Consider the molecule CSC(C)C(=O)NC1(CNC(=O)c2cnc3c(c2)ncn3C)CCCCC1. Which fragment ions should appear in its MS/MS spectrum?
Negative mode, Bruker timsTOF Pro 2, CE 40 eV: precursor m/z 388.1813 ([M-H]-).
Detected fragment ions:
	388.1814 (int. 3.3) <C19H26N5O2S->
	373.1567 (int. 3.4) <C18H23N5O2S->
	342.1939 (int. 23.7) <C18H24N5O2->
	286.1673 (int. 100.0) <C15H20N5O->
	175.0622 (int. 11.9) <C8H7N4O->
	153.1031 (int. 11.7) <C8H13N2O->
	132.0570 (int. 27.6) <C7H6N3->
	118.0334 (int. 6.8) <C4H8NOS->
	72.0455 (int. 2.9) <C3H6NO->
